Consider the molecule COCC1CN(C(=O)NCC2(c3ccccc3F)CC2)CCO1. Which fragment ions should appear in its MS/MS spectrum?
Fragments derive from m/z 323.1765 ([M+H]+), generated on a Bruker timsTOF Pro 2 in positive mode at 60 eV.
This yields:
strong (>30%): 109.045
medium (5-30%): 74.060 82.065 83.029 100.076 101.039 121.045 127.055 128.061 129.070 132.103 133.045 134.053 147.061 149.077
weak (<5%): 146.053
Collision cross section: 169.8
